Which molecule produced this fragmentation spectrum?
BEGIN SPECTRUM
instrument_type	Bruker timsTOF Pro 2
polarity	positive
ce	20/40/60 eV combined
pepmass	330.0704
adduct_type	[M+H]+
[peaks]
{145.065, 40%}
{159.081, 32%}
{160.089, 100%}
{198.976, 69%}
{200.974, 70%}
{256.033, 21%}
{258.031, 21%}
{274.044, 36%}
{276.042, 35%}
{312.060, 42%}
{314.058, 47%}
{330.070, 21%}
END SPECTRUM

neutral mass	329.0627
precursor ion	C14H21BrNO3+
fragments	312.060 C14H19BrNO2+; 274.044 C11H17BrNO2+; 198.976 C8H8BrO+; 160.089 C11H12O+; 145.065 C10H9O+
neutral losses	H2O (water) to 312.060
formula	C14H20BrNO3
smiles	c1(OC)ccc(CC(CO)CNC(=O)CC)cc1Br
